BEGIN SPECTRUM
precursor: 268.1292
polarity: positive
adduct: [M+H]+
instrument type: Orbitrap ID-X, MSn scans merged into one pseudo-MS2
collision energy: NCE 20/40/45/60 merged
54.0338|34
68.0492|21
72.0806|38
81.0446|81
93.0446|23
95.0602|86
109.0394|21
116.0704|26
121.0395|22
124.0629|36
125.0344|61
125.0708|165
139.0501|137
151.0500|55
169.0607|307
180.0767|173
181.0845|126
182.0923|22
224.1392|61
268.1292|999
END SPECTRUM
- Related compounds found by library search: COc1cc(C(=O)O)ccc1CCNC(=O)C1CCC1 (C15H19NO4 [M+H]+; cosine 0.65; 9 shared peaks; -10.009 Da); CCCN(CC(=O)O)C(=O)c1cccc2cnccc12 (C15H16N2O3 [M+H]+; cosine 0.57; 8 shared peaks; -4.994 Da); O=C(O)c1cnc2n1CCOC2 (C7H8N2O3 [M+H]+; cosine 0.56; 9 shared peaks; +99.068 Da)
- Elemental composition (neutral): C12H17N3O4
- Write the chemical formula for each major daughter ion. 180.0767 C8H10N3O2+; 139.0501 C6H7N2O2+; 125.0708 C6H9N2O+
- Predicted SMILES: CCCN(CC(=O)O)C(=O)c1cnc2n1CCOC2
